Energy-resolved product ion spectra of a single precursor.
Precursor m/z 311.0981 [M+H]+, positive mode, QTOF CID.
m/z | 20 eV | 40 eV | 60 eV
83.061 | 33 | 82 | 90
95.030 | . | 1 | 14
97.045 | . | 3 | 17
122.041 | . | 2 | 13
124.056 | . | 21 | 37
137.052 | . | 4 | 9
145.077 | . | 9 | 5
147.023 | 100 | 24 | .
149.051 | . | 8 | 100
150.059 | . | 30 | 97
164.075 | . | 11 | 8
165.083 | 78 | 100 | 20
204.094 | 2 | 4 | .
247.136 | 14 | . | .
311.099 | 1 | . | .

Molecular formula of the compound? C13H15FN4O2S
Putative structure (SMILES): CN1CCN(S(=O)(=O)c2cn(C)cn2)c2cc(F)ccc21
